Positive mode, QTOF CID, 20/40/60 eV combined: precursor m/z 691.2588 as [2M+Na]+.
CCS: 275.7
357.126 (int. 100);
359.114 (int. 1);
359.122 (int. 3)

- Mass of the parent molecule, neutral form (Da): 334.1351
- Which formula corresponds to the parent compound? C17H22N2O3S
- Formula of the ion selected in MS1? C34H44N4NaO6S2+
